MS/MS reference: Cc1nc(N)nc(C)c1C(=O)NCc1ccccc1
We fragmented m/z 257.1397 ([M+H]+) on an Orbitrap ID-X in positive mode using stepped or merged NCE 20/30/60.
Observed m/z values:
# abundant (>30%)
150.0662 [C7H8N3O+], 257.1398 [C14H17N4O+]
# less abundant (5-30%)
67.0176, 81.0445, 91.0540 [C7H7+], 108.0442, 109.0395
# low abundance (<5%)
42.0337 [C2H4N+], 80.0492
